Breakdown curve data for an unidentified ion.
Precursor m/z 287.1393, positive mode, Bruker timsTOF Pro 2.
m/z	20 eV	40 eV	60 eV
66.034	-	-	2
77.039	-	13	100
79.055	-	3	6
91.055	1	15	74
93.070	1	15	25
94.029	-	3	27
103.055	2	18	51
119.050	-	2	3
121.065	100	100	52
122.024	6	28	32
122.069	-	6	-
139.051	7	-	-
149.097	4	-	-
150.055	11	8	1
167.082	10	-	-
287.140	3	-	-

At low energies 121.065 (C8H9O+) dominates the spectrum; 77.039 (C6H5+) does so at high energies.
Adduct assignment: [M+H]+. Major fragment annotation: 167.082 C8H11N2O2+, 150.055 C8H8NO2+, 122.024 C6H4NO2+, 121.065 C8H9O+, 103.055 C8H7+, 94.029 C5H4NO+, 93.070 C7H9+, 91.055 C7H7+. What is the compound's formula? C16H18N2O3. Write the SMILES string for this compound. C(C)Oc1ncccc1C(=O)NC1CCCc2occc21. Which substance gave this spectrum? 2-ethoxy-N-(4,5,6,7-tetrahydro-1-benzofuran-4-yl)pyridine-3-carboxamide.
